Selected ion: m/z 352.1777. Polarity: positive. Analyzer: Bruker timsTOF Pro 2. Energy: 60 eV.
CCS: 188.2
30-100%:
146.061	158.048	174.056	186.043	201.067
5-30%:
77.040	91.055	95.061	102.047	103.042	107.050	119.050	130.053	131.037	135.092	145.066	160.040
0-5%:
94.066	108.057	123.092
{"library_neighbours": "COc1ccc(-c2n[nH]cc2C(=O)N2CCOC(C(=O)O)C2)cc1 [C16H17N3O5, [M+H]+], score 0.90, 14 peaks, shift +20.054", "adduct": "[M+H]+", "formula": "C19H21N5O2", "fragments": "201.067 C11H9N2O2+, 130.053 C8H6N2+, 107.050 C7H7O+, 95.061 C5H7N2+, 77.040 C6H5+", "smiles": "COc1ccc(-c2n[nH]cc2C(=O)N2CCC(c3cnn(C)c3)C2)cc1"}
